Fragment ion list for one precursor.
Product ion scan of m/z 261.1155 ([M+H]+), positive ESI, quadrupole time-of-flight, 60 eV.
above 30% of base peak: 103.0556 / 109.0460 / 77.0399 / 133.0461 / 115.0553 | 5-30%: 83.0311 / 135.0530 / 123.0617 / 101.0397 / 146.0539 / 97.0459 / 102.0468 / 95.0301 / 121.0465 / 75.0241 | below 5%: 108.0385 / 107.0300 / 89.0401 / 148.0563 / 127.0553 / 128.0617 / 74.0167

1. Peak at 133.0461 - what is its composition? C9H6F+
2. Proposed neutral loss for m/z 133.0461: C4H8N4O
3. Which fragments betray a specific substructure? 109.0460 = fluorobenzyl
4. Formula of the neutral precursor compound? C13H13FN4O
5. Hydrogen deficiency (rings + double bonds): 9
6. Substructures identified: amide; benzene ring; aryl fluoride
7. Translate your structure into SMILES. O=C(Cn1ccnn1)NC1CC1c1ccc(F)cc1
